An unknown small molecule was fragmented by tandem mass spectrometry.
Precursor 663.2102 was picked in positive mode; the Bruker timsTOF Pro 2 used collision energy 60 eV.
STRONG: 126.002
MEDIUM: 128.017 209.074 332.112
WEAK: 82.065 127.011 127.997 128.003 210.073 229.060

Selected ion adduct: [2M+H]+
Write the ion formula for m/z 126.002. C5H4NOS+
Deduce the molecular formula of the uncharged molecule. C13H21N3O3S2
SMILES: CCCS(=O)(=O)NC1CCN(C(=O)c2csnc2C)CC1
